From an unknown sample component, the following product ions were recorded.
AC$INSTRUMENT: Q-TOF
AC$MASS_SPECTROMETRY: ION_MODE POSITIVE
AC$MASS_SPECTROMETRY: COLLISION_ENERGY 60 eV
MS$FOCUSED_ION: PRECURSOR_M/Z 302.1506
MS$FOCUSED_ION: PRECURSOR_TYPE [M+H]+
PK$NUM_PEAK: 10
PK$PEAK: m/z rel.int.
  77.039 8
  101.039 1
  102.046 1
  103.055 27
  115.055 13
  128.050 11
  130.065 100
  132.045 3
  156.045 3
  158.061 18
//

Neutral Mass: 301.1426
Precursor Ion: C16H20N3O3+
Fragments: 158.061 C10H8NO+; 130.065 C9H8N+; 128.050 C9H6N+
Diagnostic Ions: 77.039 = phenyl
Formula: C16H19N3O3
Rdbe: 9
Groups: amide; alcohol; tertiary amine; benzene ring; pyridine; piperidine
Name: 3-hydroxy-1-[(2-oxo-1,2-dihydroquinolin-3-yl)methyl]piperidine-3-carboxamide
Smiles: C1N(Cc2cc3ccccc3[nH]c2=O)CCCC1(O)C(N)=O
